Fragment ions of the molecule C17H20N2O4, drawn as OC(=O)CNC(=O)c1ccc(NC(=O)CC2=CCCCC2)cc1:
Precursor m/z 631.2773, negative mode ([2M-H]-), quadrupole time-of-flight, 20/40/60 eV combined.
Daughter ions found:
315.1359 = 100.0 [C17H19N2O4-] / 271.1460 = 13.2 [C16H19N2O2-] / 214.1241 = 11.7 [C14H16NO-] / 212.1084 = 5.2 [C14H14NO-] / 149.0720 = 3.7 [C8H9N2O-]
Collision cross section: 253.9
